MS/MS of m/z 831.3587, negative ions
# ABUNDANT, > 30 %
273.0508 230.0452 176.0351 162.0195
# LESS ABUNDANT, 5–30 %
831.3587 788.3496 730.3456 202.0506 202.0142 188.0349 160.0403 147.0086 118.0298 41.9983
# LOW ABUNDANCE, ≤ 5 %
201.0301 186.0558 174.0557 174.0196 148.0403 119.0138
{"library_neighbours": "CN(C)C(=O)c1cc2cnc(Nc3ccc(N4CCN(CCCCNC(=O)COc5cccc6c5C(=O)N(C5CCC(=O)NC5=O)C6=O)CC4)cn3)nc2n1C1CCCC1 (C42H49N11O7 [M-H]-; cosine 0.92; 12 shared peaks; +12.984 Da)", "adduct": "[M-H]-", "formula": "C43H48N10O8", "diagnostic_ions": "41.9983 = cyanate", "smiles": "CC(=O)c1c(C)c2cnc(Nc3ccc(N4CCN(CCCCNC(=O)COc5cccc6c5C(=O)N(C5CCC(=O)NC5=O)C6=O)CC4)cn3)nc2n(C2CCCC2)c1=O", "name": "BSJ-03-204", "instrument": "Orbitrap ID-X, MSn scans merged into one pseudo-MS2", "collision_energy": "NCE 20/30/40/60 merged"}
